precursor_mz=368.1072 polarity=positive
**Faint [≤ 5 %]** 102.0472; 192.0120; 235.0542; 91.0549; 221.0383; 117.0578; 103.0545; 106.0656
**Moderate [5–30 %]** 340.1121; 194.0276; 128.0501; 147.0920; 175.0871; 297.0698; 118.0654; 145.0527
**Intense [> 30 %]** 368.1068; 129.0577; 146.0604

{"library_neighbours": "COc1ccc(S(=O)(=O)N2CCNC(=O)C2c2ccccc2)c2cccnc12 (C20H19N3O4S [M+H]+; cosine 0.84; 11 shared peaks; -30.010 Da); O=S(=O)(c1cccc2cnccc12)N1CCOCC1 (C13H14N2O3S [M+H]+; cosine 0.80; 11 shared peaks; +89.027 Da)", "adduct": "[M+H]+", "neutral_mass": "367.0991", "formula": "C19H17N3O3S", "smiles": "O=C1NCCN(S(=O)(=O)c2cccc3cnccc23)C1c1ccccc1", "instrument": "Bruker timsTOF Pro 2", "collision_energy": "stepped 20/40/60 eV", "ccs": "182.7"}
